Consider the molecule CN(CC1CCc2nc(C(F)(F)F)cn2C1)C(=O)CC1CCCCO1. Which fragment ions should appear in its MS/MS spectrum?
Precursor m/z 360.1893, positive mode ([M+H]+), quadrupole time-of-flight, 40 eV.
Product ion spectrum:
m/z 81.070: 14 = C6H9+
m/z 85.065: 83 = C5H9O+
m/z 127.076: 9 = C7H11O2+
m/z 163.048: 15 = C6H6F3N2+
m/z 183.074: 14
m/z 194.110: 16
m/z 203.080: 65 = C9H10F3N2+
m/z 214.115: 14 = C10H14F2N3+
m/z 234.122: 100 = C10H15F3N3+
m/z 258.122: 10 = C12H15F3N3+
m/z 300.171: 42 = C17H22N3O2+
m/z 360.190: 30 = C17H25F3N3O2+
